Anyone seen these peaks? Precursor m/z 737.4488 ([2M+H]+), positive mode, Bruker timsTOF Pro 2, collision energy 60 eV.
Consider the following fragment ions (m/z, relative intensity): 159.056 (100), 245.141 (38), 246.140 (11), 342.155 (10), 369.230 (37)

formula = C21H28N4O2
name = 2-cyclohexyl-1-[4-(1-methyl-1H-1,3-benzodiazole-5-carbonyl)piperazin-1-yl]ethan-1-one
smiles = C1CCCC(CC(=O)N2CCN(C(=O)c3ccc4c(c3)ncn4C)CC2)C1
